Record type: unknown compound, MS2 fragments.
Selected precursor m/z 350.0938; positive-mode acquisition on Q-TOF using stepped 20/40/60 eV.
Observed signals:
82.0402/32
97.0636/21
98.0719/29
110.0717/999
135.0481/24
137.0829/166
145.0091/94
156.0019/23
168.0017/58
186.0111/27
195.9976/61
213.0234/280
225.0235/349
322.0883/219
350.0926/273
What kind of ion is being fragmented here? [M+H]+
MONOISOTOPIC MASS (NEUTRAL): 349.0854
Annotation, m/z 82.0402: C3H4N3+
Composition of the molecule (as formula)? C14H13ClFN7O
RDBE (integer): 11
Structure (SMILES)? c1(Cl)cccc(-n2cc(C(=O)NCCc3ncnn3C)nn2)c1F
Compound: 1-(3-chloro-2-fluorophenyl)-N-[2-(1-methyl-1H-1,2,4-triazol-5-yl)ethyl]-1H-1,2,3-triazole-4-carboxamide
